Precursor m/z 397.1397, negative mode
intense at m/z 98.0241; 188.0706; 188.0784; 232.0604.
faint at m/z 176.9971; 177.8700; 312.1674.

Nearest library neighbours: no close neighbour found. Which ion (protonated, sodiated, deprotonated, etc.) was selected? [M-H]-. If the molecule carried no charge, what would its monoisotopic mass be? 398.1478. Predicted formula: C21H22N2O6. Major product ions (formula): 232.0604 C12H10NO4-, 188.0706 C11H10NO2-, 98.0241 C4H4NO2-. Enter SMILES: O(C)c1ccc(N2CC(C(=O)NCc3cccc(C(=O)O)c3)CC2=O)cc1OC. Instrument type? Bruker timsTOF Pro 2. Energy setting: 40 eV. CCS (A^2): 214.6.
